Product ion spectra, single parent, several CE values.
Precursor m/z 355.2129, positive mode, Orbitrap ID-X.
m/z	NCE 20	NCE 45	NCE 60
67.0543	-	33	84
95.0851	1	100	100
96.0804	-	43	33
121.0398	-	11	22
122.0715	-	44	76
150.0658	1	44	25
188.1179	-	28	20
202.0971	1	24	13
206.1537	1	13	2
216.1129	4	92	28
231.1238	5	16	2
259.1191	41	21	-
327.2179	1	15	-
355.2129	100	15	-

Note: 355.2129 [C20H27N4O2+] is the top peak at low CE, replaced by 95.0851 [C7H11+] once the energy is high.
Question: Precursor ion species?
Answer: [M+H]+
Question: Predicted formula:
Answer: C20H26N4O2
Question: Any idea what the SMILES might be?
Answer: O=C(C1CCCC2CC21)N1CCC2(C1)CN(c1ncc3c(n1)COC3)C2
